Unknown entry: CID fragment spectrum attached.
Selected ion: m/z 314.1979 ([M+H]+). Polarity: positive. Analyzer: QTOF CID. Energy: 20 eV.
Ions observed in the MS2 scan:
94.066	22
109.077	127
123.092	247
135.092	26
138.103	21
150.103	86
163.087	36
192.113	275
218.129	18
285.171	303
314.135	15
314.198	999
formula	C17H23N5O
smiles	Cc1c(C2CNCC2C(=O)N(C)Cc2cccnc2)cnn1C
